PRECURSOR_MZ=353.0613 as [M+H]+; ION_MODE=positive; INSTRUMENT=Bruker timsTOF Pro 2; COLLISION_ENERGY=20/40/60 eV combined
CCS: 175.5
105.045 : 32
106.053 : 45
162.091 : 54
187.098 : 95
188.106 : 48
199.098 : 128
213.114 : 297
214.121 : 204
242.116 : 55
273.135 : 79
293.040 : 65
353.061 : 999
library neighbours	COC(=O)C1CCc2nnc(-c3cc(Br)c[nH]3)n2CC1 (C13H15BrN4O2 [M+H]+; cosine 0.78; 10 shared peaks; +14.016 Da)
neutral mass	352.0535
formula	C14H17BrN4O2
neutral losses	BrH (hydrogen bromide) to 273.135
smiles	COC(=O)C1CCc2nnc(-c3cc(Br)cn3C)n2CC1
name	methyl 3-(4-bromo-1-methyl-1H-pyrrol-2-yl)-5H,6H,7H,8H,9H-[1,2,4]triazolo[4,3-a]azepine-7-carboxylate
